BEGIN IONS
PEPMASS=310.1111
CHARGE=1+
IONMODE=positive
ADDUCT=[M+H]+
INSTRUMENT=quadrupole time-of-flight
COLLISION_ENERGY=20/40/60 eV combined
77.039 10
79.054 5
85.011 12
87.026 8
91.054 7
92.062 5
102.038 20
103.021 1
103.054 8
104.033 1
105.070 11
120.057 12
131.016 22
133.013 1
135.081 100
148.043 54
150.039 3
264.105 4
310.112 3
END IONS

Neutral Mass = 309.1035
Precursor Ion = C15H20NO4S+
Formula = C15H19NO4S
Groups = carboxylic acid, amide, methoxy, thioether, benzene ring
Smiles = COc1cc(CC(=O)NC2(C(=O)O)CCSC2)ccc1C
